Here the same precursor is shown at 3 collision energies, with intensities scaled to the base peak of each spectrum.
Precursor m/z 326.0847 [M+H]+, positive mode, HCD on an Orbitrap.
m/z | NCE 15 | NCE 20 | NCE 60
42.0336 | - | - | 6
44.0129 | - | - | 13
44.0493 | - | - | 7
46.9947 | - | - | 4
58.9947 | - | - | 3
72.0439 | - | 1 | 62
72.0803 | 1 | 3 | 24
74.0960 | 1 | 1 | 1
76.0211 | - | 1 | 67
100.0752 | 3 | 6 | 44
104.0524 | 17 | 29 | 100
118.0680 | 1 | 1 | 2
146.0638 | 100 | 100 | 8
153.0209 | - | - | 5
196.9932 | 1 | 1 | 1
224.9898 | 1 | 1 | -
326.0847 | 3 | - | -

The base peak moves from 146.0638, C6H12NOS+, at the lowest energy to 104.0524, C4H10NS+, at the highest.
fragments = 146.0638 C6H12NOS+; 104.0524 C4H10NS+; 100.0752 C5H10NO+; 72.0803 C4H10N+; 72.0439 C3H6NO+
formula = C13H16ClN5OS
smiles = n1nnc(SCC(=O)N(CC)CC)n1-c1ccc(Cl)cc1
name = 2-{[1-(4-chlorophenyl)-1H-tetraazol-5-yl]sulfanyl}-N,N-diethylacetamide
